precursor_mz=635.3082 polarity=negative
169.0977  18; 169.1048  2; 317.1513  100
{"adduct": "[2M-H]-", "formula": "C17H22N2O4", "rdbe": "8", "smiles": "O=C(O)CC(NC(=O)CN1CCCCCC1=O)c1ccccc1", "instrument": "Bruker timsTOF Pro 2", "collision_energy": "40 eV", "ccs": "242.7"}
